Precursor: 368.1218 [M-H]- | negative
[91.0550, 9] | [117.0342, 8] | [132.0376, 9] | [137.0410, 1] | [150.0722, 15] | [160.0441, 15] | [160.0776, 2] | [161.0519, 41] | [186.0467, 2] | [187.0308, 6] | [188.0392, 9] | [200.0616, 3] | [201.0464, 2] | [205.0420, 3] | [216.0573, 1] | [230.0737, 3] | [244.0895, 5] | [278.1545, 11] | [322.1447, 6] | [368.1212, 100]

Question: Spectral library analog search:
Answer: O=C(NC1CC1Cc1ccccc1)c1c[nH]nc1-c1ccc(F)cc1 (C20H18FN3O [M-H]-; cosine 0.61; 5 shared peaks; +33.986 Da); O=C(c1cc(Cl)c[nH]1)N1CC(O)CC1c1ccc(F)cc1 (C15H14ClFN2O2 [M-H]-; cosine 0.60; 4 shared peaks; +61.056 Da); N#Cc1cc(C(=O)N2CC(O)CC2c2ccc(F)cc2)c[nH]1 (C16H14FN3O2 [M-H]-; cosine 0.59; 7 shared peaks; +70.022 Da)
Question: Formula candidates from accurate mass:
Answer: C14H25ClFN3O3S (+0.4 ppm), C20H17F2N3O2 (+0.5 ppm), C15H23N5O2S2 (-0.7 ppm), C10H15F4N9O2 (+1.6 ppm), C16H13F2N9 (+7.8 ppm); 93 CHNOPSFCl formulas within 10 ppm
Question: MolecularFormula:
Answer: C20H17F2N3O2
Question: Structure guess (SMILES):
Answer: C1COC(c2ccc(F)cc2)CN1C(=O)c1c[nH]nc1-c1ccc(F)cc1
Question: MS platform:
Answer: Bruker timsTOF Pro 2
Question: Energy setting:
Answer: 40 eV
Question: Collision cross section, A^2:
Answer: 196.8
